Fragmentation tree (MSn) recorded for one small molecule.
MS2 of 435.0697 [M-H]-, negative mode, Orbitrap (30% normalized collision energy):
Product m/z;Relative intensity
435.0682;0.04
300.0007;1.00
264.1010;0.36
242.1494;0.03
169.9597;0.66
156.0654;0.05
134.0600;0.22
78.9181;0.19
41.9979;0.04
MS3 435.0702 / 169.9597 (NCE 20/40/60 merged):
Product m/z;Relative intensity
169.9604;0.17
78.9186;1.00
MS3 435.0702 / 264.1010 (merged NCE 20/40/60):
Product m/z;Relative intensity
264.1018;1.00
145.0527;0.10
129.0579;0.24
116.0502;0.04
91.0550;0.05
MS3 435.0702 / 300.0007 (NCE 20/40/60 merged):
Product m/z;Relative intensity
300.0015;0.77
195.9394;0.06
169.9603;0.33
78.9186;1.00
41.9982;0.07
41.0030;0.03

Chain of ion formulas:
C23H20BrN2O2-, minus C6H6BrN gives C17H14NO2-
C23H20BrN2O2-, minus C8H9NO gives C15H11BrNO-
Formula: C23H21BrN2O2
Smiles: Cc1ccc(C(=O)NC(Cc2ccccc2)C(=O)Nc2ccc(Br)cc2)cc1
